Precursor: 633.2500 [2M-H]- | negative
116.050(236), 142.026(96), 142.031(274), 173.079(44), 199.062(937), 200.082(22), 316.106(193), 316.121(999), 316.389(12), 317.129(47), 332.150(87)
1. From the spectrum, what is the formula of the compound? C18H15N5O
2. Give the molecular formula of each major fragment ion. 316.121 C18H14N5O-; 199.062 C10H7N4O-; 142.031 C9H4NO-; 116.050 C8H6N-
3. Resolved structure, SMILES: C(C(=O)Nc1cccc(-c2n[nH]c(C)n2)c1)c1ccc(C#N)cc1
4. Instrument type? Bruker timsTOF Pro 2
5. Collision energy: 40 eV
6. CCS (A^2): 250.3
